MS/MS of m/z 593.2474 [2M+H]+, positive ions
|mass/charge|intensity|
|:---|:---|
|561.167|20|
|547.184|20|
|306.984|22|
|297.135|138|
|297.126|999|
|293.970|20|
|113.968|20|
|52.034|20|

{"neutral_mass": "296.1195", "formula": "C14H20N2O3S", "fragments": "297.126 C14H21N2O3S+", "rdbe": "6", "instrument": "Bruker timsTOF Pro 2", "collision_energy": "20 eV", "ccs": "246.3"}
